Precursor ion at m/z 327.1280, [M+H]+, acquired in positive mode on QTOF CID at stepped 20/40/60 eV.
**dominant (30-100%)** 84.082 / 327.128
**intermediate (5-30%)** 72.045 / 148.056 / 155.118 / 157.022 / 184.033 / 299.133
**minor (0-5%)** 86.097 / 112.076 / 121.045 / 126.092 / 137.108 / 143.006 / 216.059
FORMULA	C16H20ClFN2O2
SMILES	O=C1NCCCCC1N1CCOC(c2ccc(F)cc2Cl)C1
NAME	3-[2-(2-chloro-4-fluorophenyl)morpholin-4-yl]azepan-2-one
